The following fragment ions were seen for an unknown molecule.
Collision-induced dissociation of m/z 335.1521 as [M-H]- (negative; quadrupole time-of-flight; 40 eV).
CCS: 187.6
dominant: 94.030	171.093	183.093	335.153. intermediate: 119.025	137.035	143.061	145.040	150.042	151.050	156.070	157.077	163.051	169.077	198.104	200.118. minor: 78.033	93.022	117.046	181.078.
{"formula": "C19H20N4O2", "groups": "amide, methoxy, benzene ring, pyridine, piperidine, imidazole", "smiles": "COc1ncccc1C(=O)N1CCC(c2nc3ccccc3[nH]2)CC1", "name": "2-[1-(2-methoxypyridine-3-carbonyl)piperidin-4-yl]-1H-1,3-benzodiazole"}
